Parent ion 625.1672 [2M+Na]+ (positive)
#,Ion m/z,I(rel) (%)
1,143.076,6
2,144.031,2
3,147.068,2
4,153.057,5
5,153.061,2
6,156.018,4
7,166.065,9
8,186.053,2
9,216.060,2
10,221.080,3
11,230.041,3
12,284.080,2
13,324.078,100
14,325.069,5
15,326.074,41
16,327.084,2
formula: C14H17ClFNO3
smiles: Cc1cc(OCC(=O)N2CC(F)CC2CO)ccc1Cl
instrument: Bruker timsTOF Pro 2
collision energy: 60 eV
ccs: 228.5
